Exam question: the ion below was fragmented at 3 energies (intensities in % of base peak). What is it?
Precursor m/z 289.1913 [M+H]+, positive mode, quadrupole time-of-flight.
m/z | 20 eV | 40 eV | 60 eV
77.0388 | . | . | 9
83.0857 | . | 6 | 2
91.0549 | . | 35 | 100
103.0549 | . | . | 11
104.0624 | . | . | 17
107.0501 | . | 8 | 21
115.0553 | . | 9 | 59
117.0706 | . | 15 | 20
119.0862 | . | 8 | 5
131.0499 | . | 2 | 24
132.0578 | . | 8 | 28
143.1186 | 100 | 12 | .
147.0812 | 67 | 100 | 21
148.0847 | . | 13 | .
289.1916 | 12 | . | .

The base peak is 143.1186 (C7H15N2O+) when the collision energy is low and 91.0549 (C7H7+) when it is high.
{"fragments": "147.0812 C10H11O+, 143.1186 C7H15N2O+, 132.0578 C9H8O+, 131.0499 C9H7O+, 117.0706 C9H9+, 115.0553 C9H7+, 107.0501 C7H7O+, 104.0624 C8H8+", "formula": "C17H24N2O2", "smiles": "COc1cccc2c1CCC2NC(=O)NC1CCCCC1"}
